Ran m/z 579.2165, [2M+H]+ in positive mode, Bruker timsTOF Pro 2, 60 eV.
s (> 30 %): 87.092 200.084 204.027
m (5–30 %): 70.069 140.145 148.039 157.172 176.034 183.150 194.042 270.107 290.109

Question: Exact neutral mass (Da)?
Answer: 289.1038
Question: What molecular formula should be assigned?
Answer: C12H14F3N3O2
Question: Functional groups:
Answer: amide, primary amine, pyridine, pyrrolidine, trifluoromethyl
Question: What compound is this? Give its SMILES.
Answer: NC1CCN(C(=O)Cn2cccc(C(F)(F)F)c2=O)C1
